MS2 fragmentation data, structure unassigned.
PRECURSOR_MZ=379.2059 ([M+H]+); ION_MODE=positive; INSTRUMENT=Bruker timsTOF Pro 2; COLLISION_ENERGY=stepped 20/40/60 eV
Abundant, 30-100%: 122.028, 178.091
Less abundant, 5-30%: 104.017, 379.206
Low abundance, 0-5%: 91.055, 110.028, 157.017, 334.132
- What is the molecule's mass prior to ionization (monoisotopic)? 378.1977
- Which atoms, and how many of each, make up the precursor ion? C20H31N2O3S+
- Label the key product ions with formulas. 178.091 C7H16NO2S+, 122.028 C3H8NO2S+, 104.017 C3H6NOS+
- Fragment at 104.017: C3H6NOS+
- Which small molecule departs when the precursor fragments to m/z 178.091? C13H15NO
- Formula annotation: C20H30N2O3S
- Anyone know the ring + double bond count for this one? 7
- Key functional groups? urea; benzene ring
- Give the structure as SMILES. CC1(C)CCN(C(=O)NCC2CCCC2c2ccccc2)CCS1(=O)=O
